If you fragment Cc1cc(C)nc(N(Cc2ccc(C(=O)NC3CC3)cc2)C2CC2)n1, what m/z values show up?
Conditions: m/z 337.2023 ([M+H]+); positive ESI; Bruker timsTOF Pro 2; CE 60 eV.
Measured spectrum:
77.0396:110[C6H5+] 89.0394:186[C7H5+] 90.0470:635[C7H6+] 91.0544:247[C7H7+] 103.0549:87[C8H7+] 105.0703:110 115.0551:50 117.0580:135[C8H7N+] 117.0707:88 118.0420:300[C6H4N3+] 118.0656:51[C8H8N+] 119.0863:50 127.0550:438[C10H7+] 128.0628:999[C10H8+] 130.0664:338[C9H8N+] 131.0734:243[C9H9N+] 144.0815:95[C10H10N+] 145.0892:48[C10H11N+] 146.0972:43[C10H12N+] 148.0876:176[C8H10N3+]
Ion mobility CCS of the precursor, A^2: 192.3
